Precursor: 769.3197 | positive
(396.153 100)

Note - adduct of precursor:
[2M+Na]+
Computed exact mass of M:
373.1638
Elemental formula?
C19H23N3O5
Instrument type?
Bruker timsTOF Pro 2
CE:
20 eV
CCS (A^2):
262.9
